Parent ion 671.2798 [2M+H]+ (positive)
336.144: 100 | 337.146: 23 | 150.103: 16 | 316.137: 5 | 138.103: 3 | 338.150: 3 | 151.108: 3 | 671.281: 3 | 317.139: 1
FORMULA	C16H16F3N5
RDBE	10
SMILES	FC(F)(F)c1ccc(C#N)cc1NCc1nnc2n1CCCCC2
INSTRUMENT	Bruker timsTOF Pro 2
COLLISION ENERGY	stepped 20/40/60 eV
CCS	236.3
